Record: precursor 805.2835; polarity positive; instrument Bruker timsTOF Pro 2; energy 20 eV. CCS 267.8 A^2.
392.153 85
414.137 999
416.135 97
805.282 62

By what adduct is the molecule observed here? [2M+Na]+
How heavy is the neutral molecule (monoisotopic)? 391.1467
Proposed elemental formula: C21H21N5OS
Precursor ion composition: C42H42N10NaO2S2+
